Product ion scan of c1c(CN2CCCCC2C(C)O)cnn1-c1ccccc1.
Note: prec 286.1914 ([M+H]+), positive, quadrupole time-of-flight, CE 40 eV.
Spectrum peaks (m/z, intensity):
m/z = 77.0390; 104.0505; 117.0576; 128.0505; 130.0658; 140.0503; 142.0529; 155.0609; 156.0684; 157.0763
INTENSITY = 32; 35; 62; 130; 162; 27; 42; 21; 50; 999
ion = C6H5+; -; -; C9H6N+; -; C10H6N+; C9H6N2+; C10H7N2+; C10H8N2+; C10H9N2+
CCS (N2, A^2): 172.6
